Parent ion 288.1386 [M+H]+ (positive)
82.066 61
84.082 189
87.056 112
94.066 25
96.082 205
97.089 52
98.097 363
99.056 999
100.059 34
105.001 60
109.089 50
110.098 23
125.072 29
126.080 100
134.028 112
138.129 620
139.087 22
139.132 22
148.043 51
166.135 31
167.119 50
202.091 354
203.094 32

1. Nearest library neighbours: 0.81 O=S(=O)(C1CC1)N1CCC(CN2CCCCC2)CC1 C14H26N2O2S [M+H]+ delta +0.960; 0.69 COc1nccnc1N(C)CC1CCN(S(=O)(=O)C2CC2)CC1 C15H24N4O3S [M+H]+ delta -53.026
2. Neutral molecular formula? C12H21N3O3S
3. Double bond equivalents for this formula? 4
4. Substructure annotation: sulfonamide; urea; piperidine
5. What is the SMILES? O=C1NCCN1CC1CCN(S(=O)(=O)C2CC2)CC1
6. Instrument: Bruker timsTOF Pro 2
7. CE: 40 eV
8. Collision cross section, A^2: 159.2
